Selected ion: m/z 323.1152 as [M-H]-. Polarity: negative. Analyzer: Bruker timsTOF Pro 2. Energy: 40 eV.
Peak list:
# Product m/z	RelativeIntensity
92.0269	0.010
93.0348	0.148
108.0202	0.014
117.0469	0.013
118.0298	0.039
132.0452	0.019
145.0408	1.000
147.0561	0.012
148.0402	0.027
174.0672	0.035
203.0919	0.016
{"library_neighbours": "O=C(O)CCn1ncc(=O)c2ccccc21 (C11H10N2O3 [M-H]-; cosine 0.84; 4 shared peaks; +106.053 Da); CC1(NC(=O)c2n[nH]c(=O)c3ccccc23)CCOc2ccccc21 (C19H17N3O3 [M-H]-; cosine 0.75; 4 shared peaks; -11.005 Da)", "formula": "C17H16N4O3", "smiles": "O=C(NCCNc1noc(-c2ccccc2)n1)c1ccc(O)cc1"}
